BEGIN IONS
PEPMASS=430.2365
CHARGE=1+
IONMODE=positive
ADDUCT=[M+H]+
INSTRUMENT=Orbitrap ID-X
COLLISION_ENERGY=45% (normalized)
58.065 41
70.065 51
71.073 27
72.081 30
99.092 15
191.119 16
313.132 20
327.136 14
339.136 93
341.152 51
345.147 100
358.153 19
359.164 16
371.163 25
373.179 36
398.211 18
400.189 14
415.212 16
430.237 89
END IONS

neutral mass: 429.2277
fragments: 345.147 C19H17N6O+, 339.136 C20H15N6+, 70.065 C4H8N+
formula: C24H27N7O
class: Piperazines
smiles: O(C)c1cc(N2CCN(C)CC2)ccc1Nc1nccc(-c2cn(C)c3cnccc23)n1
